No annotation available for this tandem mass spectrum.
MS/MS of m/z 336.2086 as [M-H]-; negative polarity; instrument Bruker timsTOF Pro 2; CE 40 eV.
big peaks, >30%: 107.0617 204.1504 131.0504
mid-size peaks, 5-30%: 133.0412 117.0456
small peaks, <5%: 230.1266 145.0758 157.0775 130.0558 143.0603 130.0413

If [M-H]- is correct, the neutral compound is 336.2086 + 1.0073 = 337.2159 Da.
18 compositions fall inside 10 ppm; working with C21H27N3O (+1.4 ppm; RDBE 10).
Assigned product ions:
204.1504 C12H18N3-, loss of C9H8O
145.0758 C9H9N2-, loss of C12H17NO
133.0412 C7H5N2O-, loss of C14H21N
131.0504 C9H7O-, loss of C12H19N3
117.0456 C7H5N2-, loss of C14H21NO
107.0617 C6H7N2-, loss of C15H19NO
Each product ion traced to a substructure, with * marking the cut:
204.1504 *Nc1ccccc1NC1CCN(C)CC1
133.0412 *Nc1ccccc1NC(*)=O
131.0504 *C(=O)Cc1ccc(C)cc1
107.0617 *Nc1ccccc1N*
Answer: C21H27N3O, Cc1ccc(CC(=O)Nc2ccccc2NC2CCN(C)CC2)cc1
